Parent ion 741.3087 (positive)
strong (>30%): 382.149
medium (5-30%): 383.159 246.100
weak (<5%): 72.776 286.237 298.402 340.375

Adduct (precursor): [2M+Na]+. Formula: C17H21N5O4. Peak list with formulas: 382.149 C17H21N5NaO4+. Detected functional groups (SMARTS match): amide, alcohol, benzene ring, pyrrolidine. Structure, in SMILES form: CC(=O)N1CC(O)CC1C(=O)NCc1nc(COc2ccccc2)n[nH]1. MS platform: Bruker timsTOF Pro 2. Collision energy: 60 eV. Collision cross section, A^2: 258.6.
